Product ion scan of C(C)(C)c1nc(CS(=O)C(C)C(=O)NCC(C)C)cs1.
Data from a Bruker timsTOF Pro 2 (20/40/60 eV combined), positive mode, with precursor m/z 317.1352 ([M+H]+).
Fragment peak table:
short, 0-5%: 102.9674 / 188.0205 [C7H10NOS2+] / 189.0273 [C7H11NOS2+] / 226.0366 [C10H12NOS2+] | medium, 5-30%: 70.9956 [C3H3S+] / 126.0377 [C6H8NS+] / 158.0640 [C7H12NOS+] / 160.0797 [C7H14NOS+] / 172.0256 [C7H10NS2+] / 299.1250 [C14H23N2OS2+] / 317.1357 [C14H25N2O2S2+] | tall, 30-100%: 140.0534 [C7H10NS+] / 141.0611 [C7H11NS+] / 190.0362 [C7H12NOS2+]
CCS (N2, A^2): 171.8
